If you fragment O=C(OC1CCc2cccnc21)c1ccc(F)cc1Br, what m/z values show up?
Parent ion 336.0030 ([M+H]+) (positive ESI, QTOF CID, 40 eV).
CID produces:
m/e	91.055	117.058	118.066
norm. int.	11	12	100
ion	-	-	C8H8N+
CCS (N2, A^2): 163.2
